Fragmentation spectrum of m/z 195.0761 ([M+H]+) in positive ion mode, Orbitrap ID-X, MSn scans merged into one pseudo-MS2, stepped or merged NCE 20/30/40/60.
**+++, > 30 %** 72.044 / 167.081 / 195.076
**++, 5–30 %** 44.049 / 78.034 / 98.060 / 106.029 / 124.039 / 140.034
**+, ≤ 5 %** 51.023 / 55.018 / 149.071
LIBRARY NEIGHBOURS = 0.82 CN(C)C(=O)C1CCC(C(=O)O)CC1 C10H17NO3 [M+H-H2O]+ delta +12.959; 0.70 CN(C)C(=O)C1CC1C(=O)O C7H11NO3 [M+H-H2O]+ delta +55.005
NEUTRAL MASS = 194.0691
FORMULA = C9H10N2O3
GROUPS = carboxylic acid; amide; pyridine
SMILES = CN(C)C(=O)c1ccc(C(=O)O)nc1
